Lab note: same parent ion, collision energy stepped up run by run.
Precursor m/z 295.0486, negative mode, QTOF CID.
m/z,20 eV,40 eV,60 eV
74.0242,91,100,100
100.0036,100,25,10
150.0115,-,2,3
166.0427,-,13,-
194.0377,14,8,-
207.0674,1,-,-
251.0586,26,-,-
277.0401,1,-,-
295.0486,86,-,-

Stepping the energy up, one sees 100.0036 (C3H2NO3-) lose its lead to 74.0242 (C2H4NO2-).
1. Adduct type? [M-H]-
2. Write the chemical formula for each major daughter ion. 251.0586 C12H12ClN2O2-, 194.0377 C10H9ClNO-, 166.0427 C9H9ClN-, 100.0036 C3H2NO3-, 74.0242 C2H4NO2-
3. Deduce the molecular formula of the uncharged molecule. C13H13ClN2O4
4. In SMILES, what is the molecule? O=C(O)CNC(=O)C1CCN(c2cccc(Cl)c2)C1=O
